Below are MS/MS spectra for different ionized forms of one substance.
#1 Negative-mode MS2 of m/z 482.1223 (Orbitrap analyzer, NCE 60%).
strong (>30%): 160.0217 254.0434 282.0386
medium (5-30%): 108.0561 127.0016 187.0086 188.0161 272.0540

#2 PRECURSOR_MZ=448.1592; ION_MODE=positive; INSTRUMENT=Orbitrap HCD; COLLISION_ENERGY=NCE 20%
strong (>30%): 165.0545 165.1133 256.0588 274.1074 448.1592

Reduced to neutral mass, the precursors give 447.1529 from 482.1223 as [M+Cl]-, 447.1519 from 448.1592 as [M+H]+.
Formula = C24H22FN5OS
Fragments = from the [M+Cl]- precursor, 254.0434 C15H9FNS-, 108.0561 C5H6N3-
Smiles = O=C(Cc1c(Sc2cccc(F)c2)[nH]c2ccccc12)N1CCN(c2ncccn2)CC1
Name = 2-{2-[(3-FLUOROPHENYL)SULFANYL]-1H-INDOL-3-YL}-1-[4-(PYRIMIDIN-2-YL)PIPERAZIN-1-YL]ETHAN-1-ONE
